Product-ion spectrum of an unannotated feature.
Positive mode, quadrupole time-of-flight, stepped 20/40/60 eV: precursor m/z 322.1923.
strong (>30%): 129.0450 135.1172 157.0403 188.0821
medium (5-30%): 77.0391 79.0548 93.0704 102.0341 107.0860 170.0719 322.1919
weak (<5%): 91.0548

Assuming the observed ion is [M+H]+, M is 322.1923 - 1.0073 = 321.1850 Da.
10 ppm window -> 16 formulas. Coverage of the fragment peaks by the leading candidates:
C12H25ClFN7 +1.9 ppm, 83%
C20H23N3O +2.8 ppm, 100%
C13H20FN9 +7.6 ppm, 78%
Selected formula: C20H23N3O (error +2.8 ppm, RDBE 11).
How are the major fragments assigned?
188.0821 C10H10N3O+, loss of C10H14
157.0403 C9H5N2O+, loss of C11H19N
135.1172 C10H15+, loss of C10H9N3O
129.0450 C8H5N2+, loss of C12H19NO
107.0860 C8H11+, loss of C12H13N3O
93.0704 C7H9+, loss of C13H15N3O
79.0548 C6H7+, loss of C14H17N3O
Fragments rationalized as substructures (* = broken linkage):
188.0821 *N(C)C(=O)c1cccc2nccnc12
157.0403 *C(=O)c1cccc2nccnc12
135.1172 *C1C2CC3CC(C2)CC1C3
129.0450 *c1cccc2nccnc12
The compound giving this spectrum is N-(adamantan-2-yl)-N-methylquinoxaline-5-carboxamide, C20H23N3O, SMILES CN(C(=O)c1cccc2nccnc12)C1C2CC3CC(C2)CC1C3.
